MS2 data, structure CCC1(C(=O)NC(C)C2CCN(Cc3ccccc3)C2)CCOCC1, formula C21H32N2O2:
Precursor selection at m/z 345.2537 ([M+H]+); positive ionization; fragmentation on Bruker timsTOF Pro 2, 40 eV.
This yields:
69.071 | 4%; 83.086 | 3%; 91.055 | 100%;
95.086 | 20%; 96.081 | 9%; 113.097 | 27%;
188.144 | 30%; 345.255 | 14%
CCS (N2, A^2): 185.8
